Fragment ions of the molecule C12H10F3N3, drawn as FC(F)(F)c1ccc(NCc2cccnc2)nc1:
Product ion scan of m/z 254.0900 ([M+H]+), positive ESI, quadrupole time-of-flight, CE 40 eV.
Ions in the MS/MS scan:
**30-100%** 92.050, 93.058
**5-30%** 80.050, 146.022, 175.049, 187.067, 214.079, 234.084
CCS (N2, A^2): 157.1
